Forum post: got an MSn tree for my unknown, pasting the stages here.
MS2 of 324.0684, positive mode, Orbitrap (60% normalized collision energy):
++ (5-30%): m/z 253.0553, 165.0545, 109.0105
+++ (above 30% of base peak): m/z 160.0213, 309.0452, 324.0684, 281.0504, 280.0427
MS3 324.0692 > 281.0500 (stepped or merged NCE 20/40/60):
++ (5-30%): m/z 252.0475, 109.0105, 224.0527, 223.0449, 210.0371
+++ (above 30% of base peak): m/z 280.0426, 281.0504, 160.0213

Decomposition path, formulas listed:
C18H14NO3S+ -(C2H3O)-> C16H11NO2S+
Adduct	[M+H]+
Formula	C18H13NO3S
Class	Organoheterocyclic compounds > Benzopyrans > 1-benzopyrans
Smiles	CCc1cc2c(=O)c(-c3nc4ccccc4s3)coc2cc1O
